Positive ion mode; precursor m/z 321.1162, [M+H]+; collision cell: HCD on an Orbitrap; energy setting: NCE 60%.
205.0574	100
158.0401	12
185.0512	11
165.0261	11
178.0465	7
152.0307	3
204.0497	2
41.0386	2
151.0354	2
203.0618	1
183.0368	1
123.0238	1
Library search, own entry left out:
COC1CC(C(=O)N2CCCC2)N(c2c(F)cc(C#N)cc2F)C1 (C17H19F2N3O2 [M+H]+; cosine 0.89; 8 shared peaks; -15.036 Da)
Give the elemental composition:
C15H14F2N4O2
What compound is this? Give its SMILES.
COC1CC(c2nnc(C)o2)N(c2c(F)cc(C#N)cc2F)C1
